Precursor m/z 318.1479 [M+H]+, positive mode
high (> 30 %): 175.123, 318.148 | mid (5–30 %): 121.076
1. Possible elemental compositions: C16H20ClN5 (-0.3 ppm), C14H16FN7O (+1.9 ppm), C10H21F2N3O6 (+2.5 ppm); 20 CHNOPSFCl formulas within 5 ppm
2. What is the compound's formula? C16H20ClN5
3. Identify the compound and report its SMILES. CN(c1ncc(Cl)cn1)C1CCN(Cc2ccccn2)CC1
4. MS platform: Orbitrap ID-X
5. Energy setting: 20% (normalized)
